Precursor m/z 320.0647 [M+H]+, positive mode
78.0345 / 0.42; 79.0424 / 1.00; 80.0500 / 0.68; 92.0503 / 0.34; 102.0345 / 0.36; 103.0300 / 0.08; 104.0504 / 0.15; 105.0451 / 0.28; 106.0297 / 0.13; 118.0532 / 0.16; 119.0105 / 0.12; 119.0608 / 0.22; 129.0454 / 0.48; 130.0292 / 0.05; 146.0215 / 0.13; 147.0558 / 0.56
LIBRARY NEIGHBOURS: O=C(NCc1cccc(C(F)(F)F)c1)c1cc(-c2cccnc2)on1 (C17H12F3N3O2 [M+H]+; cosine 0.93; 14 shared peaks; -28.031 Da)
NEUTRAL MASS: 319.0569
CANDIDATE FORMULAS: C15H8F3N3O2 (+1.8 ppm), C9H13N5O6S (-3.9 ppm), C17H9N3O4 (-5.9 ppm); 74 CHNOPSFCl formulas within 10 ppm
FORMULA: C15H8F3N3O2
RDBE: 12
SMILES: c1cc(NC(=O)c2cc(-c3cccnc3)on2)c(F)c(F)c1F
INSTRUMENT: Bruker timsTOF Pro 2
COLLISION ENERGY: 60 eV
CCS: 179.1
